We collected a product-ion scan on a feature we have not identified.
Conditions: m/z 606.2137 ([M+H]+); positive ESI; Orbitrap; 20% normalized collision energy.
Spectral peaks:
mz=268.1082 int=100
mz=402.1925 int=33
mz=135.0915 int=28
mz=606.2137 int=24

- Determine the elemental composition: C32H27F4N5O3
- Assigned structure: CCOc1ccc(-n2c(C(C)N(Cc3cccnc3)C(=O)Cc3ccc(F)c(C(F)(F)F)c3)nc3ncccc3c2=O)cc1
